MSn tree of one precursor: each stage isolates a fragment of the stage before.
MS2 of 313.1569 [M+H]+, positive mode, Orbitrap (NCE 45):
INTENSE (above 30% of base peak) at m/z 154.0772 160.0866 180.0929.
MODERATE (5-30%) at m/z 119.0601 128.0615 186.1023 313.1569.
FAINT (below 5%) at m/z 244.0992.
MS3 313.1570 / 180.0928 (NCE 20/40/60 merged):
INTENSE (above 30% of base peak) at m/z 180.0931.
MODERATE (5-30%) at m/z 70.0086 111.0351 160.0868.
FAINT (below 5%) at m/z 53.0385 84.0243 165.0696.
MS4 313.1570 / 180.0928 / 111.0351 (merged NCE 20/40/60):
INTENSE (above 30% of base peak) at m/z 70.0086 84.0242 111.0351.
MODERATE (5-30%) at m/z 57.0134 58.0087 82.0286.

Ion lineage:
C16H18FN6+, minus C7H7N3 gives C9H11FN3+, minus C4H7N gives C5H4FN2+
Formula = C16H17FN6
Smiles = Cc1ncnc(N2CCN(c3nc4ccccc4[nH]3)CC2)c1F
